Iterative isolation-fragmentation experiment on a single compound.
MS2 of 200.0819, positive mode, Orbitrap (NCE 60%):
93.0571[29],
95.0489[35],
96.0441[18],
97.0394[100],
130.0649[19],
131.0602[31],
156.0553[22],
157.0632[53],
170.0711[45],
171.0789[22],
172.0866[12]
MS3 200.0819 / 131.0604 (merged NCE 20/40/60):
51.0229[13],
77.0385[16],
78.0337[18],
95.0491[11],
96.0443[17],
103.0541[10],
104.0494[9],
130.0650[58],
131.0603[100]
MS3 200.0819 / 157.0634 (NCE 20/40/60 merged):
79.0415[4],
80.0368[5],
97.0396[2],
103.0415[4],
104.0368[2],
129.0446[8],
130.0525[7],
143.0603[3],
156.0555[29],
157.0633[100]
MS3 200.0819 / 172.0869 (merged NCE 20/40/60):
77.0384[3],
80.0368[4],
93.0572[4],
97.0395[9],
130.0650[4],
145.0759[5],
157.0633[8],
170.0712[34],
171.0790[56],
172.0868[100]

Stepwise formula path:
C11H10N3O+, minus C2H3O gives C9H7N3+
C11H10N3O+, minus CO gives C10H10N3+
Q: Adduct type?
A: [M+H-H2O]+
Q: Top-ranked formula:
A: C11H11N3O2
Q: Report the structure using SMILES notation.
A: Cc1cc(C(=O)O)c(C)n1-c1ncccn1
